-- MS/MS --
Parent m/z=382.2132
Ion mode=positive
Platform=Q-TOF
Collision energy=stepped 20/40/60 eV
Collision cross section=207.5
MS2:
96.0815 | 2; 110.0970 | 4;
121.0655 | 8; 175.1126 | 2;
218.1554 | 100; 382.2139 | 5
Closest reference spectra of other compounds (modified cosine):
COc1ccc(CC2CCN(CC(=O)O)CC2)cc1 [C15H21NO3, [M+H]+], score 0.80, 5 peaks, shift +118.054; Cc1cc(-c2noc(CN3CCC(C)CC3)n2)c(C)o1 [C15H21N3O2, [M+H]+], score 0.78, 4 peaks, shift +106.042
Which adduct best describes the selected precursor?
[M+H]+
What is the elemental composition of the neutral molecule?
C22H27N3O3
Moieties:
methoxy; tertiary amine; benzene ring; piperidine; furan
What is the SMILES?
COc1ccc(CC2CCN(Cc3nnc(-c4cc(C)oc4C)o3)CC2)cc1
